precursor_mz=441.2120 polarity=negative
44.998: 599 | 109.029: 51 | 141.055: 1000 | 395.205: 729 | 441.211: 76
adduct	[M+HCOO]-
neutral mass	396.2148
formula	C21H32O7
fragments	395.205 C21H31O7-, 141.055 C7H9O3-, 109.029 C6H5O2-, 44.998 CHO2-
smiles	OC1C(OC)OC(O)C12CCC1(O2)C(C)CC2OC(=O)C3(C)CCCC1(C)C23
instrument	Orbitrap ID-X
collision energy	20% (normalized)
